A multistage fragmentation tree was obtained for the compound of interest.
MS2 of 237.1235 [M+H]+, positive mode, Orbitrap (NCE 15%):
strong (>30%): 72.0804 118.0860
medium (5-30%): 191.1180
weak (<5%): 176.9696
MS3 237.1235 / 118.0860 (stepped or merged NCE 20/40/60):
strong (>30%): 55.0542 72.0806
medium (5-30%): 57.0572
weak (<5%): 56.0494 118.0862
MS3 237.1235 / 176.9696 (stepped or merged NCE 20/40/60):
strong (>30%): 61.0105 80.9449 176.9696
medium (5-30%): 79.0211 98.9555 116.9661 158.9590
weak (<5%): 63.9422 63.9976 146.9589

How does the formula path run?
C12H17N2O3+, minus C7H5NO gives C5H12NO2+
Q: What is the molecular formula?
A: C12H16N2O3
Q: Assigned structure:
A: N(C(=O)Nc1ccccc1)C(C(=O)O)C(C)C
